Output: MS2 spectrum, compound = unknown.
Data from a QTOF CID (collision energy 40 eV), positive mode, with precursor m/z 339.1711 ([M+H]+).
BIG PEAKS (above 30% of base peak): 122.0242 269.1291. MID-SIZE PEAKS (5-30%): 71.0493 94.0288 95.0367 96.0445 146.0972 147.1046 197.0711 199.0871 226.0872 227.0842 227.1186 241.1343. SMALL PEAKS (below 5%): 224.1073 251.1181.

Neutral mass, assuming [M+H]+: 339.1711 - 1.0073 = 338.1638 Da.
Searched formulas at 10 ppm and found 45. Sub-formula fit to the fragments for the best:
C20H22N2O3 +2.3 ppm, 96%
C14H23N6O2P +5.4 ppm, 87%
C13H19FN8O2 +6.9 ppm, 94%
Fragment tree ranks C20H22N2O3 first (+2.3 ppm, RDBE 11).
Which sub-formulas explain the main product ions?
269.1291 C16H17N2O2+, loss of C4H6O
241.1343 C15H17N2O+, loss of C5H6O2
227.1186 C14H15N2O+, loss of C6H8O2
226.0872 C14H12NO2+, loss of C6H11NO
199.0871 C12H11N2O+, loss of C8H12O2
147.1046 C10H13N+, loss of C10H10NO3
146.0972 C10H12N+, loss of C10H11NO3
122.0242 C6H4NO2+, loss of C14H19NO
95.0367 C5H5NO+, loss of C15H18NO2
Substructure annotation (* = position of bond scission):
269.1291 *Oc1cc(C(=O)N2CC(C)Cc3ccccc32)ccn1
147.1046 *N1CC(C)Cc2ccccc21
146.0972 *N1CC(C)Cc2ccccc21
122.0242 *Oc1cc(C(*)=O)ccn1
Pretty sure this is c1cc(C(=O)N2CC(C)Cc3ccccc32)cc(OC2CCOC2)n1 - formula checks out as C20H22N2O3.
